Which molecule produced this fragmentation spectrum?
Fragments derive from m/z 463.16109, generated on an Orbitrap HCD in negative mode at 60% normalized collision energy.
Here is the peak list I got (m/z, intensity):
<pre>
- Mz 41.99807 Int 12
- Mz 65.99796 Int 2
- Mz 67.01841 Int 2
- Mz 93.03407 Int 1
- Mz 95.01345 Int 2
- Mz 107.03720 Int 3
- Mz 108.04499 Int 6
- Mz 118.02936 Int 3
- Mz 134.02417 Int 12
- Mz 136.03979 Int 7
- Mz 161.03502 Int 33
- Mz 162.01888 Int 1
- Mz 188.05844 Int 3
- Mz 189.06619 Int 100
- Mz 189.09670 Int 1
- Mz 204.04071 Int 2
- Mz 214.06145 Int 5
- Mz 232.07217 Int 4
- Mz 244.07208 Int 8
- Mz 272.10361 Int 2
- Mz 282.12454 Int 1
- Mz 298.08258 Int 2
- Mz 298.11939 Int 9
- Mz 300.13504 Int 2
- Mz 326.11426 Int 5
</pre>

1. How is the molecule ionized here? [M-H]-
2. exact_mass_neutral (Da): 464.1696
3. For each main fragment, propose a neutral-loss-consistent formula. 298.11939 C16H16N3O3-; 189.06619 C10H9N2O2-; 161.03502 C8H5N2O2-; 134.02417 C7H4NO2-; 41.99807 CNO-
4. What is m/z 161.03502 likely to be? C8H5N2O2-
5. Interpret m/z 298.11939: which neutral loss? C8H7NO3
6. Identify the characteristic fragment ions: 41.99807 = cyanate
7. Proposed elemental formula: C24H24N4O6
8. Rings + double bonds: 15
9. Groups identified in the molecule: amide; benzene ring; piperidine; pyrimidine
10. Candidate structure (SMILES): CCn1c(=O)[nH]c2cc(C(=O)N3CCC(C(=O)Nc4ccc5c(c4)OCO5)CC3)ccc2c1=O
